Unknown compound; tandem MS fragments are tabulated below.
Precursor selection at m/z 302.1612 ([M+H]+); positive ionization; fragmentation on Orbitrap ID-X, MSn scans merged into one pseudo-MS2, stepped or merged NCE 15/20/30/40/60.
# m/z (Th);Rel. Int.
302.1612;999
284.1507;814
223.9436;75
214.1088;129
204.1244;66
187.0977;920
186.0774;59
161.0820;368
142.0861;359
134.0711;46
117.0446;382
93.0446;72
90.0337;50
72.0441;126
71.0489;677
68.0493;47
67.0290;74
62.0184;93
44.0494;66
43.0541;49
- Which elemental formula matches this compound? C15H19N5O2
- List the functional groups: amide, pyrimidine
- Structure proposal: n1(-c2cc(NCCNC(=O)C3CCCO3)ncn2)cccc1
